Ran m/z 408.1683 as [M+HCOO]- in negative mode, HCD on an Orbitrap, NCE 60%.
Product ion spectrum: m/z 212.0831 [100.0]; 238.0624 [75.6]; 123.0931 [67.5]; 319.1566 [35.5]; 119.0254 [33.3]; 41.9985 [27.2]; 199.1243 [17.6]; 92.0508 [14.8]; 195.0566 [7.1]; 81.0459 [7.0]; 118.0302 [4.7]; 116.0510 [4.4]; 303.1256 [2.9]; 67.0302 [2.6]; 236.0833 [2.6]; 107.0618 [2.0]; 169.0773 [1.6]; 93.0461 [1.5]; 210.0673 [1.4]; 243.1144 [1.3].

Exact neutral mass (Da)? 363.1695
Any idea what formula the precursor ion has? C21H22N5O4-
Interpreted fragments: 238.0624 C13H8N3O2-, 212.0831 C12H10N3O-, 195.0566 C12H7N2O-, 123.0931 C7H11N2-, 119.0254 C6H3N2O-, 118.0302 C7H4NO-, 92.0508 C6H6N-, 41.9985 CNO-
Identify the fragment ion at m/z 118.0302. C7H4NO-
Fragment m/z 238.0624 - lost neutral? C8H14N2O2
Any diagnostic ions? 41.9985 = cyanate
Formula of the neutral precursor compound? C20H21N5O2
Note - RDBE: 13
Notes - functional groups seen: amide; benzene ring; pyridine; pyrazole
Structure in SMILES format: CC(C)(C)c1cc(C(=O)Nc2cccc(C(=O)Nc3ccncc3)c2)n[nH]1
